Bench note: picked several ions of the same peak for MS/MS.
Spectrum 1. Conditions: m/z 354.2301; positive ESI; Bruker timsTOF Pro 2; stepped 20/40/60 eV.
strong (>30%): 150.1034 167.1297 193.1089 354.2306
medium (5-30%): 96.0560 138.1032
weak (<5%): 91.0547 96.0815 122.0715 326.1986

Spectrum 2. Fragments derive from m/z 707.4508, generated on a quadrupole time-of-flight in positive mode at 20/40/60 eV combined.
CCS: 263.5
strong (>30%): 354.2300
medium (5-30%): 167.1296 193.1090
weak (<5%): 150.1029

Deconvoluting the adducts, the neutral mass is 353.2228 from 354.2301 as [M+H]+; 353.2218 from 707.4508 as [2M+H]+.
Formula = C20H27N5O
Fragments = from the [2M+H]+ precursor, 354.2300 C20H28N5O+, 193.1090 C9H13N4O+, 167.1296 C8H15N4+, 150.1029 C8H12N3+
Smiles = O=C(NCc1nnc2n1CCCCC2)NCC1(c2ccccc2)CCC1
